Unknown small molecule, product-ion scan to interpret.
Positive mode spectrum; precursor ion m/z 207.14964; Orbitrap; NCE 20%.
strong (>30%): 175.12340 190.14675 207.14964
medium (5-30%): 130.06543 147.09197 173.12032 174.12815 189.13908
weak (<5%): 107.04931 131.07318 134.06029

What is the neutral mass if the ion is [M+H]+? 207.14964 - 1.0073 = 206.1424 Da.
Formula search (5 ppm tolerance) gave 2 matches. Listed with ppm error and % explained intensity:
C12H18N2O +2.2 ppm, 95%
C9H19FN2O2 -3.4 ppm, 0%
In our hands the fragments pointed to C12H18N2O: +2.2 ppm, RDBE 5.
Fragment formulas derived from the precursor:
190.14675 C12H18N2+, loss of HO
189.13908 C12H17N2+, loss of water (H2O)
175.12340 C11H15N2+, loss of CH4O
174.12815 C12H16N+, loss of H3NO
173.12032 C12H15N+, loss of H4NO
147.09197 C9H11N2+, loss of C3H8O
130.06543 C9H8N+, loss of C3H11NO
Substructures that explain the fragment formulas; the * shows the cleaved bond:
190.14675 *NC=Nc1ccc(CCCC)cc1C
189.13908 *NC=Nc1ccc(CCCC)cc1C
174.12815 *C=Nc1ccc(CCCC)cc1C
173.12032 *C=Nc1ccc(CCCC)cc1C
Formula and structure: C12H18N2O; CCCCc1ccc(N=CNO)c(C)c1
